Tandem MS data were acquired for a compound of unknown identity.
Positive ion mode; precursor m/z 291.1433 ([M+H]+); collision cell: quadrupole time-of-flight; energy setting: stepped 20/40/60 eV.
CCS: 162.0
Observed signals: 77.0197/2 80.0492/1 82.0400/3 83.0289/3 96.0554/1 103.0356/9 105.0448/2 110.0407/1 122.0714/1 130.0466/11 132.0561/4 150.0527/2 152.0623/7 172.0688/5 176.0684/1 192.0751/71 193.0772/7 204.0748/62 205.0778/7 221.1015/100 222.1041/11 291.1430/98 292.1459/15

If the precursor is [M+H]+, then M = 291.1433 - 1.0073 = 290.1360 Da.
formula_candidates=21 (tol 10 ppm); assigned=C12H17F3N4O; error=+2.0 ppm; rdbe=5
Subformula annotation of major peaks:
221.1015 C8H12F3N4+, loss of C4H6O
204.0748 C8H9F3N3+, loss of C4H9NO
192.0751 C7H9F3N3+, loss of C5H9NO
152.0623 C7H7FN3+, loss of C5H11F2NO
132.0561 C7H6N3+, loss of C5H12F3NO
103.0356 C5H5F2+, loss of C7H13FN4O
Substructure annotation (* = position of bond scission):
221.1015 *NCc1nnc2n1CC(C(F)(F)F)CC2
204.0748 *Cc1nnc2n1CC(C(F)(F)F)CC2
192.0751 *c1nnc2n1CC(C(F)(F)F)CC2
132.0561 *Cc1nnc2n1CC(*)CC2
The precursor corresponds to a C12H17F3N4O species with structure C(C)(C)C(=O)NCc1nnc2n1CC(C(F)(F)F)CC2.
